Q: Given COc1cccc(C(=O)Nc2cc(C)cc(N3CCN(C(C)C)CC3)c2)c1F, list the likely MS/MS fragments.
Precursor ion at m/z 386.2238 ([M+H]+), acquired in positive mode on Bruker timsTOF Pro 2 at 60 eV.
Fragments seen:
ABUNDANT (> 30 %): [301.1353 153.0351]
LESS ABUNDANT (5–30 %): [286.1120 150.0919 139.0196 135.0684 132.0798 125.0402 117.0579 110.0169 95.0298]
LOW ABUNDANCE (≤ 5 %): [266.1050 249.1023 243.0696 238.1101 237.1032 175.0871 152.0512 148.0998 77.0394]
Ion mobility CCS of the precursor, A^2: 198.5
